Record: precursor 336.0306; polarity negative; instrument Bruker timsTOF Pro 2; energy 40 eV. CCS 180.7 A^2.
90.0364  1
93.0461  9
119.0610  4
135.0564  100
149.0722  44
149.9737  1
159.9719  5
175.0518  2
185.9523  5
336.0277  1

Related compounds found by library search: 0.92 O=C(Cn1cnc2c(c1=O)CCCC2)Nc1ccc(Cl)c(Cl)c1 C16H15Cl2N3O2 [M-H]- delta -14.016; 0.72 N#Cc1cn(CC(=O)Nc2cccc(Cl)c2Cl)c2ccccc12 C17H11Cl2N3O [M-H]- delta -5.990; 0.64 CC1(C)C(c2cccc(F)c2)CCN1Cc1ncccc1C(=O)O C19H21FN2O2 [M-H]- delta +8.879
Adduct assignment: [M-H]-
What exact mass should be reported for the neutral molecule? 337.0385
Q: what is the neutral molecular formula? C15H13Cl2N3O2
Peak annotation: 149.0722 C8H9N2O-; 135.0564 C7H7N2O-; 93.0461 C5H5N2-
What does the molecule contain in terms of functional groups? amide; benzene ring; pyrimidine; aryl chloride
Structure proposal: C1CCc2c1ncn(CC(=O)Nc1ccc(Cl)c(Cl)c1)c2=O
